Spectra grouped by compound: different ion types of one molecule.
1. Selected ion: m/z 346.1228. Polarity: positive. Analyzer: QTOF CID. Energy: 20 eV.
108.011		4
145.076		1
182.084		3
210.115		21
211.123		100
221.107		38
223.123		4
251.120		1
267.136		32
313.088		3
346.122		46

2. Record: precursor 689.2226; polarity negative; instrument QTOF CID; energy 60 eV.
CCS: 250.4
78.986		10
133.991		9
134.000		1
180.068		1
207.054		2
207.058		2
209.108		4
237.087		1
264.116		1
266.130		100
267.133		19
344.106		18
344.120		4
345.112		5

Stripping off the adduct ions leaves 345.1155 from 346.1228 as [M+H]+, 345.1149 from 689.2226 as [2M-H]-.
- Empirical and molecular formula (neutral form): C17H19N3O3S
- Key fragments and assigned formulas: from the [M+H]+ precursor, 267.136 C16H17N3O+; 223.123 C15H15N2+; 221.107 C15H13N2+; 211.123 C14H15N2+; 108.011 C2H6NO2S+
- SMILES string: CCn1c2ccccc2c2cc(NC(=O)CNS(C)(=O)=O)ccc21
- What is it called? N-(9-ethyl-9H-carbazol-3-yl)-2-methanesulfonamidoacetamide
